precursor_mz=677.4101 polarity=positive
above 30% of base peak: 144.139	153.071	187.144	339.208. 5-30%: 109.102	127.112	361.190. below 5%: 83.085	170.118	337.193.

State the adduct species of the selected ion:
[2M+H]+
Give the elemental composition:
C18H27FN2O3
Which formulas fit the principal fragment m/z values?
339.208 C18H28FN2O3+; 187.144 C9H19N2O2+; 153.071 C9H10FO+; 144.139 C8H18NO+; 109.102 C8H13+
Degree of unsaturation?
6
Substructure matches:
methoxy, urea, benzene ring, aryl fluoride
Structure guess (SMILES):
c1ccc(OC)c(C(C)NC(=O)NCC2CCOC2C(C)C)c1F
Instrument:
Bruker timsTOF Pro 2
Which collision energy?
stepped 20/40/60 eV
Collision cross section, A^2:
260.0
